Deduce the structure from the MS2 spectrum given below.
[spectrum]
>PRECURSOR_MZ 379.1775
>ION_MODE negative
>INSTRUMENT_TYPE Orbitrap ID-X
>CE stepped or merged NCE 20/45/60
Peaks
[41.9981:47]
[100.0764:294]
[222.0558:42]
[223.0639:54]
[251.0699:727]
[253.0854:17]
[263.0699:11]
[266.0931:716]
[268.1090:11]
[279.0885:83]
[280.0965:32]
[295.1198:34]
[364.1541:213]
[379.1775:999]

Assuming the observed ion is [M-H]-, M is 379.1775 + 1.0073 = 380.1848 Da.
With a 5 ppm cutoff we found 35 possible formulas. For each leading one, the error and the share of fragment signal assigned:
C21H24N4O3 -0.2 ppm, 100%
C13H28N6O5S +1.5 ppm, 100%
C16H25ClN8O +2.1 ppm, 100%
Result: C21H24N4O3 (-0.2 ppm, RDBE 12). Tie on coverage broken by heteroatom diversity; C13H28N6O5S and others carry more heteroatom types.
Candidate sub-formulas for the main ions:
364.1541 C20H20N4O3-, loss of a methyl radical (CH3)
295.1198 C16H15N4O2-, loss of C5H8O
279.0885 C15H11N4O2-, loss of C6H12O
266.0931 C15H12N3O2-, loss of C6H11NO
100.0764 C5H10NO-, loss of C16H13N3O2
41.9981 CNO-, loss of C20H23N3O2; cyanate
Substructures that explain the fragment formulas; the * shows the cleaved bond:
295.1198 *N1CCc2nc3cc(-c4ccc(OC)cc4)[nH]n3c(=O)c2C1
279.0885 *Oc1ccc(-c2cc3nc4c(c(=O)n3[nH]2)CN(*)CC4)cc1
100.0764 *N(*)C(=O)CC(C)C
Result: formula C21H24N4O3, SMILES COc1ccc(-c2cc3nc4c(c(=O)n3[nH]2)CN(C(=O)CC(C)C)CC4)cc1
